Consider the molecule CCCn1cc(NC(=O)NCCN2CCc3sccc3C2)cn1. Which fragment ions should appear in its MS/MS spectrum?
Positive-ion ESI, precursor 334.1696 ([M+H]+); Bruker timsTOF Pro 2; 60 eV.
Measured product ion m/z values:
mzs = [195.125, 166.070, 153.078, 152.083, 126.103, 124.088, 110.071, 110.036, 99.056, 96.056, 84.056, 82.040]
intensities = [100, 15, 47, 34, 13, 73, 8, 76, 34, 8, 9, 17]
